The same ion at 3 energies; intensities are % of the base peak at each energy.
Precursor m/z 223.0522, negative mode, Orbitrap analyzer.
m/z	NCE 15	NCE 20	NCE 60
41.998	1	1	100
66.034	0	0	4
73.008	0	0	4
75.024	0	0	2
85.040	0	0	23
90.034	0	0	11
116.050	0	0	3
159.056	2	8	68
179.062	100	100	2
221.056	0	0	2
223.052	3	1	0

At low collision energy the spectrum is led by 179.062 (C9H8FN2O-); at high energy, 41.998 (CNO-) takes over.
Give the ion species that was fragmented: [M-H]-. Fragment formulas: 179.062 C9H8FN2O-, 159.056 C9H7N2O-, 90.034 C6H4N-, 85.040 C3H5N2O-, 41.998 CNO-. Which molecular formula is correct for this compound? C10H9FN2O3. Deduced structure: O=C(O)c1cc(N2CCNC2=O)ccc1F. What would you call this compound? 2-fluoro-5-(2-oxoimidazolidin-1-yl)benzoic acid.
